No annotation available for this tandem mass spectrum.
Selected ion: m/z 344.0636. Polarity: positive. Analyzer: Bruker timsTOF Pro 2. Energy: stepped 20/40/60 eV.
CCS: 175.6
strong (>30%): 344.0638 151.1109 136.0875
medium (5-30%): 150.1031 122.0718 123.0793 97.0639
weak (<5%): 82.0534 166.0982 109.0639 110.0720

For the [M+H]+ case the neutral comes to 344.0636 - 1.0073 = 343.0563 Da.
Elemental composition C14H15ClFN3O2S (+1.7 ppm, RDBE 8), picked from 102 formulas within 10 ppm.
Reading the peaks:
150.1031 C8H12N3+, loss of C6H4ClFO2S
136.0875 C7H10N3+, loss of C7H6ClFO2S
Cleavage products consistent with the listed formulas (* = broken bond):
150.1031 *Cc1nnc2n1CCCCC2
136.0875 *c1nnc2n1CCCCC2
The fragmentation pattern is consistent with c1(F)ccc(S(=O)(=O)Cc2nnc3n2CCCCC3)cc1Cl, formula C14H15ClFN3O2S.
